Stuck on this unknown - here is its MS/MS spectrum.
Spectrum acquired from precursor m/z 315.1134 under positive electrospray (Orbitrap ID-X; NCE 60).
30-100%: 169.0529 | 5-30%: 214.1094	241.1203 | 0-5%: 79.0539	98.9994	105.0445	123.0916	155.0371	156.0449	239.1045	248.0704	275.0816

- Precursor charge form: [M+H]+
- Assigned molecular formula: C15H15ClN6
- Name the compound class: Organonitrogen compounds / Amines
- Functional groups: nitrile, pyrazole, aryl chloride, alkyne
- Compound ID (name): Pyraclonil
- Can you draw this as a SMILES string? C#CCN(C)c1c(C#N)cnn1-c1nn2c(c1Cl)CCCC2
